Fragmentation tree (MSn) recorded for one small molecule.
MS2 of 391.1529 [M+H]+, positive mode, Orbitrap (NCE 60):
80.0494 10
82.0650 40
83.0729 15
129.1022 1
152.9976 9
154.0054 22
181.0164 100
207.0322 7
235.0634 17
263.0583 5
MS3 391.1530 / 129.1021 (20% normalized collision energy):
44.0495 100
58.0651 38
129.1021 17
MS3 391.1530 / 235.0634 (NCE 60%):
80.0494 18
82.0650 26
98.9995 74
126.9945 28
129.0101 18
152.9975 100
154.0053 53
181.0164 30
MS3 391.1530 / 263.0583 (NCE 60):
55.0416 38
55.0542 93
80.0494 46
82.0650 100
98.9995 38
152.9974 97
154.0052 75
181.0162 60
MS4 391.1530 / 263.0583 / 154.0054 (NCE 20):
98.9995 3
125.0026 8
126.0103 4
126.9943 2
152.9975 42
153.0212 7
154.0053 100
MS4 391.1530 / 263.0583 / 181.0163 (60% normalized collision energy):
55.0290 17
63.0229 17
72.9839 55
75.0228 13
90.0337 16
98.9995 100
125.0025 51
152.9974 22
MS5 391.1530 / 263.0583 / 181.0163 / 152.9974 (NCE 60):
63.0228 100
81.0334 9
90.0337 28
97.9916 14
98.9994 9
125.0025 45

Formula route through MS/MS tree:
C19H24ClN4O3+, minus C13H11ClN2O2 gives C6H13N2O+
C19H24ClN4O3+, minus C7H12N2O2 gives C12H12ClN2O+
C19H24ClN4O3+, minus C6H12N2O gives C13H12ClN2O2+, minus C6H7NO gives C7H5ClNO+
C19H24ClN4O3+, minus C6H12N2O gives C13H12ClN2O2+, minus C5H6O gives C8H6ClN2O+, minus CH2N gives C7H4ClNO+
formula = C19H23ClN4O3
smiles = C1CN(c2noc3ccc(Cl)cc23)CCC1C(=O)N(C)CC(=O)NC1CC1
